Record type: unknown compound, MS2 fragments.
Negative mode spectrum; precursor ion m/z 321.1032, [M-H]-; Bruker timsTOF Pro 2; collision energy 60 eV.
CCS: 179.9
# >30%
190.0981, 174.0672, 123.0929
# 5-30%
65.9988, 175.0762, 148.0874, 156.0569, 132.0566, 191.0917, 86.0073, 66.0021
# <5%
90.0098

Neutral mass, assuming [M-H]-: 321.1032 + 1.0073 = 322.1105 Da.
Mass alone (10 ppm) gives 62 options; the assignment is C14H18N4O3S, error +1.6 ppm, RDBE 8.
Interpreting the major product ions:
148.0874 C8H10N3-, loss of C6H7NO3S
132.0566 C7H6N3-, loss of C7H11NO3S
123.0929 C7H11N2-, loss of C7H6N2O3S
86.0073 C3H4NS-, loss of C11H13N3O3
It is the C14H18N4O3S compound drawn as CC(C)c1cc(C(=O)NCCc2nc(C(=O)O)cs2)nn1C.
